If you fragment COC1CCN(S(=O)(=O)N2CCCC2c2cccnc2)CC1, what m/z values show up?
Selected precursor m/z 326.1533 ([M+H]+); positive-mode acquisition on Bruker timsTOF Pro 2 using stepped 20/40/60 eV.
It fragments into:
strong [over 30%]: m/z 119.064 [C4H11N2S+] 294.128 [C14H20N3O2S+] 326.154 [C15H24N3O3S+]
medium [5 to 30%]: m/z 105.045 [C6H5N2+] 118.065 [C8H8N+] 120.070 [C7H8N2+] 147.092 [C9H11N2+]
